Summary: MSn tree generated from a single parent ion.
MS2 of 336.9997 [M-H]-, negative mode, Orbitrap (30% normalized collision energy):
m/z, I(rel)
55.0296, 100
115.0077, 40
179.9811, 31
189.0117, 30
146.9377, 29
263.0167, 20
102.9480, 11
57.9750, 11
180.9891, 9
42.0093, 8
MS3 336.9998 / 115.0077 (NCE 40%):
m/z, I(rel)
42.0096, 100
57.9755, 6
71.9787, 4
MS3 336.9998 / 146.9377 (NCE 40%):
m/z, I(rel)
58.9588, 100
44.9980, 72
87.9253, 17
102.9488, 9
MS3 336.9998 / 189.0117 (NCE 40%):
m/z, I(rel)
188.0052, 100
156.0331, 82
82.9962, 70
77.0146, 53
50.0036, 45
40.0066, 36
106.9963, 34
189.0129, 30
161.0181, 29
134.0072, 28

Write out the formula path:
C11H9N6OS3-, minus C9H6N2OS2 gives C2H3N4S-
Question: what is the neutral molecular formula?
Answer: C11H10N6OS3
Question: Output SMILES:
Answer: Cn1nnnc1SCC(=O)Nc1nc(-c2cccs2)cs1
